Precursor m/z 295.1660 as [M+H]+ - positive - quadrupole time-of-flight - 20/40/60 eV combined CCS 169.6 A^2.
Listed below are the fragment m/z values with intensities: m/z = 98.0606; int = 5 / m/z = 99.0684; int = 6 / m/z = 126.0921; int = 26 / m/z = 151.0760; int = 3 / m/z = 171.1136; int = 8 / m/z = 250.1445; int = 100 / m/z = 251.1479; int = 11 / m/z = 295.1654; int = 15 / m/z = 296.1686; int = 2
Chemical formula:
C15H22N2O4
Main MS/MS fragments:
250.1445 C14H20NO3+, 171.1136 C8H15N2O2+, 126.0921 C7H12NO+, 99.0684 C5H9NO+, 98.0606 C5H8NO+
Molecular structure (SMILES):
COc1cccc(OCCN2CCOC(C)C2C(N)=O)c1
